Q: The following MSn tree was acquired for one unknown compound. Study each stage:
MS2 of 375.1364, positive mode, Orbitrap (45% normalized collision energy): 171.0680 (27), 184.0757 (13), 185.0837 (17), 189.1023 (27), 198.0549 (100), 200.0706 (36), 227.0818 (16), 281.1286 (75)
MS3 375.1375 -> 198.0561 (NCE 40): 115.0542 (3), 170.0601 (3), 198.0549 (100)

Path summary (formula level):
C19H23N2O4S+ -(C7H15NO2S)-> C12H8NO2+
Question: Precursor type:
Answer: [M+H]+
Question: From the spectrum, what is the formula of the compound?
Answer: C19H22N2O4S
Question: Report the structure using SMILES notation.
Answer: CCS(=O)(=O)C1CCN(C(=O)c2cnccc2Oc2ccccc2)CC1
